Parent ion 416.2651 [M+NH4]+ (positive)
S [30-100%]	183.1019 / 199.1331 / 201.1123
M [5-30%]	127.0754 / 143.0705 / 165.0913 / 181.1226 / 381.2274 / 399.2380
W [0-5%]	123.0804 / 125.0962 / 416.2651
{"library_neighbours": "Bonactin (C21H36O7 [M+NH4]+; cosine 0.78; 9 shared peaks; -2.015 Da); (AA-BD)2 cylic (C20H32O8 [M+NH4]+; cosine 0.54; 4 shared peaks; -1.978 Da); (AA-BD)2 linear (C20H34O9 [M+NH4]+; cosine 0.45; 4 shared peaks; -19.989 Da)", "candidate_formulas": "C22H38O2S2 (-0.1 ppm), C14H32ClFN8O2 (-2.0 ppm), C21H34O7 (+2.1 ppm), C19H36F2O4S (+2.6 ppm), C15H30N10OS (-3.0 ppm); 29 CHNOPSFCl formulas within 5 ppm", "formula": "C21H34O7", "class": "Dicarboxylic acids and derivatives", "groups": "carboxylic acid; ester; ketone", "smiles": "CCC(CC1CCC(C(C)C(=O)O)O1)OC(=O)C(C)C1CCC(CC(C)=O)O1", "instrument": "Orbitrap ID-X", "collision_energy": "NCE 15%"}
